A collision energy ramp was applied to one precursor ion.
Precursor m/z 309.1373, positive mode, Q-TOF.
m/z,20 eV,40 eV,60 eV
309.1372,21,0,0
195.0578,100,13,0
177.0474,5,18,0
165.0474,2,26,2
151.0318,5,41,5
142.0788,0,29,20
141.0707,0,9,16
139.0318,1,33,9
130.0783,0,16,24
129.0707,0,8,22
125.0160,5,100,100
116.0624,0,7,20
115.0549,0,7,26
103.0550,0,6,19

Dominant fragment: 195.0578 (C11H12ClO+) at low energy, 125.0160 (C7H6Cl+) at high energy.
How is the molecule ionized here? [M+H]+
Q: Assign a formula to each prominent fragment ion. 195.0578 C11H12ClO+; 177.0474 C11H10Cl+; 165.0474 C10H10Cl+; 151.0318 C9H8Cl+; 142.0788 C11H10+; 141.0707 C11H9+; 139.0318 C8H8Cl+; 130.0783 C10H10+
Candidate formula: C16H21ClN2O2
Assigned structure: Clc1ccccc1C1(C(=O)N2CCNCC2)CCOCC1
